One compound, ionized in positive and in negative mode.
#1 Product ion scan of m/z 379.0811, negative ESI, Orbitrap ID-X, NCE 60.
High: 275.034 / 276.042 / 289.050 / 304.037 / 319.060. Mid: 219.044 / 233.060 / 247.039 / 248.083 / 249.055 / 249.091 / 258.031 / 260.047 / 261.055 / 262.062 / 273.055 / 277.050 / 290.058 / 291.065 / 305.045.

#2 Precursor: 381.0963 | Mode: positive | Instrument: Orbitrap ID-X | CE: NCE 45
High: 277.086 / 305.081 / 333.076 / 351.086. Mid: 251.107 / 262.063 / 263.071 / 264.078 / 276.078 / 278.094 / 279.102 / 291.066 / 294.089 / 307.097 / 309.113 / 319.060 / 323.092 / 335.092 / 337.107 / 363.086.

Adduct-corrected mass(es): 380.0884 from 379.0811 as [M-H]-, 380.0890 from 381.0963 as [M+H]+.
formula	C21H16O7
fragments	from the [M-H]- precursor, 319.060 C19H11O5-; 304.037 C18H8O5-; 289.050 C18H9O4-; 276.042 C17H8O4-; 261.055 C17H9O3-
class	Arylnaphthalene lignans
smiles	O1COc2cc(-c3c4c(c(O)c5cc(OC)c(OC)cc35)COC4=O)ccc21
name	Diphyllin
reported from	Cleistanthus collinus, Justicia procumbens, among others
